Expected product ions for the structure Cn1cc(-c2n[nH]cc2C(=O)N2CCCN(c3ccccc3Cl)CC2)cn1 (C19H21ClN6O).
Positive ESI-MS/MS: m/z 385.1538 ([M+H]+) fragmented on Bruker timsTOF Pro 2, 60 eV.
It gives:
# mz, Int. [%], annotation
84.081, 5, C5H10N+
108.056, 9, C5H6N3+
118.065, 5, C8H8N+
119.061, 13, 
119.073, 11, C8H9N+
120.056, 49, C6H6N3+
121.040, 8, C6H5N2O+
132.056, 17, C7H6N3+
134.035, 29, C6H4N3O+
140.026, 33, C7H7ClN+
148.051, 95, C7H6N3O+
154.042, 43, C8H9ClN+
160.038, 15, 
168.057, 16, C9H11ClN+
175.062, 100, C8H7N4O+
183.068, 9, C9H12ClN2+
211.100, 5, C11H16ClN2+
CCS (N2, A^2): 183.8
